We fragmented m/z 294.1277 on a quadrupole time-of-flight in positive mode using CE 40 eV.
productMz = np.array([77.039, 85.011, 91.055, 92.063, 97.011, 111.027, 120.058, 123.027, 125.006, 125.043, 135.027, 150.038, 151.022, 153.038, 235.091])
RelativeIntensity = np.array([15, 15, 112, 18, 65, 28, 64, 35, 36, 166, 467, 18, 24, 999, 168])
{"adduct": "[M+H]+", "formula": "C14H19N3O2S", "fragments": "235.091 C12H15N2OS+, 125.043 C7H9S+, 123.027 C7H7S+", "smiles": "CC(=O)NC(C)(C)c1noc(-c2sccc2C(C)C)n1"}
